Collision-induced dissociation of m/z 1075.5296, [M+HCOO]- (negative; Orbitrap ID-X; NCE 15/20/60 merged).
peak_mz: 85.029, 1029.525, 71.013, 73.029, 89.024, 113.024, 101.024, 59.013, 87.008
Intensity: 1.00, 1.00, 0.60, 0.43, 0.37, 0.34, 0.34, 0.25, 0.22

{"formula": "C51H82O21", "smiles": "CC1CCC2(OC1)OC1CC3C4CC=C5CC(OC6OC(CO)C(OC7OC(C)C(OC8OC(C)C(O)C(O)C8O)C(O)C7O)C(O)C6OC6OC(C)C(O)C(O)C6O)CCC5(C)C4CCC3(C)C1(O)C2C", "name": "Chonglou Saponin VII"}
